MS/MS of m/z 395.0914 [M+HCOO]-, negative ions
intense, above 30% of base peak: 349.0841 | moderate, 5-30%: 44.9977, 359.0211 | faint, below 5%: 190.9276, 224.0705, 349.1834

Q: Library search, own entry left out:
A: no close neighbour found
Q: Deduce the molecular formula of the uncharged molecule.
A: C19H15ClN4O
Q: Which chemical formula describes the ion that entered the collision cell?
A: C20H16ClN4O3-
Q: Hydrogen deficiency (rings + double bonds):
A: 14
Q: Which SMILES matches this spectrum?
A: c1(Cl)cccc(Cn2cc(-c3ccc4c(N)n[nH]c4c3)ccc2=O)c1
Q: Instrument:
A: Orbitrap ID-X
Q: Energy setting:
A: NCE 20%
